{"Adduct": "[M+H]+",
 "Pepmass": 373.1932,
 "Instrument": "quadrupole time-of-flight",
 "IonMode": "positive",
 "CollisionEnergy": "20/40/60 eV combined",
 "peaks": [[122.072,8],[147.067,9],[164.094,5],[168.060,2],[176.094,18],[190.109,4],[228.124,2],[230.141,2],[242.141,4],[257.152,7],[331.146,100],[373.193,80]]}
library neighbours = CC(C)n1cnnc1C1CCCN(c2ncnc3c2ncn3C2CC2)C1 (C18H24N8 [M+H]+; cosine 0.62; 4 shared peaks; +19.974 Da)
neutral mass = 372.1845
formula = C17H24N8S
precursor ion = C17H25N8S+
neutral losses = C3H6 (propene) to 331.146
rdbe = 10
groups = secondary amine, piperidine, pyrazole, pyrimidine
smiles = Cc1nc(Sc2nnc(C3CCNCC3)n2C(C)C)c2cnn(C)c2n1
